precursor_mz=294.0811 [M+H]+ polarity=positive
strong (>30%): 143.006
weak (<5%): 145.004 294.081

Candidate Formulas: C14H13ClFN3O (+2.4 ppm), C10H15NO9 (-2.9 ppm), C7H15F3N3O4P (-4.8 ppm), C9H13ClF5N3 (+6.8 ppm); 42 CHNOPSFCl formulas within 10 ppm
Formula: C14H13ClFN3O
Smiles: Cc1cnc(C(=O)N(C)Cc2c(F)cccc2Cl)cn1
Name: N-[(2-chloro-6-fluorophenyl)methyl]-N,5-dimethylpyrazine-2-carboxamide
Instrument: Bruker timsTOF Pro 2
Collision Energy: 20 eV
Ccs: 160.1
